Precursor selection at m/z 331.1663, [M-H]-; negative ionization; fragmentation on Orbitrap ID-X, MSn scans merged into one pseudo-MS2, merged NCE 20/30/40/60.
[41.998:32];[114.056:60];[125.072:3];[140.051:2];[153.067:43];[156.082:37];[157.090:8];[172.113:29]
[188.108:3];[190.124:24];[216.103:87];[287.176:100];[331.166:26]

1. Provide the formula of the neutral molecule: C18H24N2O4
2. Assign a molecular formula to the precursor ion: C18H23N2O4-
3. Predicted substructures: carboxylic acid; amide; benzene ring
4. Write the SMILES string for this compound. CC(C)(C)c1ccc(C(=O)NCC(=O)NC(C(=O)O)C2CC2)cc1
